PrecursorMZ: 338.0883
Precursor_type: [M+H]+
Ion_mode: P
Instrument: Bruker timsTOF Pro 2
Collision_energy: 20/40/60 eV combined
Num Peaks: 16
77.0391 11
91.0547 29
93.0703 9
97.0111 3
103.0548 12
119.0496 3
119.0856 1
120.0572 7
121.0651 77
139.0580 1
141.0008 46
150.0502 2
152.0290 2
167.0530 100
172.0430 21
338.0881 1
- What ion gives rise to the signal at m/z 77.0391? C6H5+
- Fragment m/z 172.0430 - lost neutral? C9H10OS
- Which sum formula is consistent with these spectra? C16H19NO3S2
- Compound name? 4-({[1-(4-methanesulfinylphenyl)ethyl](methyl)amino}methyl)thiophene-2-carboxylic acid
- In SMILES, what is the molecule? CC(c1ccc(S(C)=O)cc1)N(C)Cc1csc(C(=O)O)c1
